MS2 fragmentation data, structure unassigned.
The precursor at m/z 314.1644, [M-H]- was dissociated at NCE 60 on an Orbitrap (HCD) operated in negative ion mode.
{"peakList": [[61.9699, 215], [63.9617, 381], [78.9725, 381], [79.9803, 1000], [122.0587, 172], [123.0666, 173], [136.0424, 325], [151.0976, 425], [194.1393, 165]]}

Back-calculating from [M-H]-, 314.1644 + 1.0073 yields a neutral mass of 315.1717 Da.
Against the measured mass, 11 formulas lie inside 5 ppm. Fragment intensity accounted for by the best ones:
C13H22FN5O3 +3.2 ppm, 29%
C13H25N5O2S -3.9 ppm, 100%
C11H19F2N9 -4.7 ppm, 39%
The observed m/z 79.9803 matches H2NO2S-, which is contained in C13H25N5O2S and absent from C11H19F2N9.
C13H25N5O2S (-3.9 ppm, RDBE 4) gives the best fit to the product ions.
Formulas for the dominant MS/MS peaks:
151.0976 C7H11N4-, loss of C6H13NO2S
123.0666 C5H7N4-, loss of C8H17NO2S
122.0587 C5H6N4-, loss of C8H18NO2S
79.9803 H2NO2S-, loss of C13H22N4
78.9725 HNO2S-, loss of C13H23N4
63.9617 O2S-, loss of C13H24N5
61.9699 NOS-, loss of C13H24N4O
Fragment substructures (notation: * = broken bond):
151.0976 *Nc1cc(NCC)nc(C)n1
123.0666 *Nc1cc(N*)nc(C)n1
122.0587 *Nc1cc(N*)nc(C)n1
79.9803 *NS(*)(=O)=O
Structure: CCCCS(=O)(=O)NCCNc1cc(NCC)nc(C)n1 (C13H25N5O2S).
